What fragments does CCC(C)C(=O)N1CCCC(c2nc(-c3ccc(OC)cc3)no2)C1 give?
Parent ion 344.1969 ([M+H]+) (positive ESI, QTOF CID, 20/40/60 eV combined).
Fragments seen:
msms <- data.frame(mz_values = c(84.081, 112.076, 168.139, 196.134, 260.140, 344.198),
  intensity_values = c(60, 66, 29, 100, 21, 17),
  ion = c("C5H10N+", "C6H10NO+", "C10H18NO+", NA, "C14H18N3O2+", "C19H26N3O3+"))
Collision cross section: 180.9
